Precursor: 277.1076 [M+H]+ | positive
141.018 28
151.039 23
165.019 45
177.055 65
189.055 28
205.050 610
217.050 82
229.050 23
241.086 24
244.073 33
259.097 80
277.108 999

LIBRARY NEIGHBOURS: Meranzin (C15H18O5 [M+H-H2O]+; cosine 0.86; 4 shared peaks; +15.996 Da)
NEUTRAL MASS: 276.0998
FORMULA: C15H16O5
PRECURSOR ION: C15H17O5+
SMILES: Cc1cc(=O)c2c(O)c3c(cc2o1)OC(C(C)(C)O)C3
NAME: Visammiol
INSTRUMENT: Orbitrap ID-X
COLLISION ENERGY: NCE 20/45/60 merged
